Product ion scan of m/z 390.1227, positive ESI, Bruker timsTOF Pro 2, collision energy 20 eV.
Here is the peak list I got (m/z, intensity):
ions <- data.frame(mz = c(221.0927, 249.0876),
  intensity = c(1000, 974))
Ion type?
[M+H]+
Uncharged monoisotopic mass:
389.1142
Proposed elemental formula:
C19H20ClN3O4
Assigned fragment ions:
249.0876 C12H13N2O4+, 221.0927 C11H13N2O3+
Report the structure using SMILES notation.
O=C(c1cccc(C(=O)OC)n1)N(CC)CC(=O)NCc1ccc(Cl)cc1
